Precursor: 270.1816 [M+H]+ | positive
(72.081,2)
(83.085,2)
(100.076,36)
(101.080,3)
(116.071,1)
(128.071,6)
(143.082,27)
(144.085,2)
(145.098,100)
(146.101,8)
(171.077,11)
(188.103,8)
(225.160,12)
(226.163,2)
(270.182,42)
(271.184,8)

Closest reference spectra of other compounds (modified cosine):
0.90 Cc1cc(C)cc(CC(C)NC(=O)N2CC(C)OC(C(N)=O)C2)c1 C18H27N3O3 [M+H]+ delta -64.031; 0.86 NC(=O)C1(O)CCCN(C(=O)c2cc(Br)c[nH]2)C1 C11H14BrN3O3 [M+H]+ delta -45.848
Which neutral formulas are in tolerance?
C13H23N3O3 (+1.4 ppm), C10H24FN3O4 (-2.8 ppm), C8H24ClN7O (+4.6 ppm); 8 CHNOPSFCl formulas within 10 ppm
What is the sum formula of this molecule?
C13H23N3O3
Any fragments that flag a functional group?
100.076 = methylene-morpholinium
Putative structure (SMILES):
CC1CN(C(=O)NCC2(C)CCC2)CC(C(N)=O)O1
Instrument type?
Bruker timsTOF Pro 2
Energy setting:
20 eV
CCS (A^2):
163.3
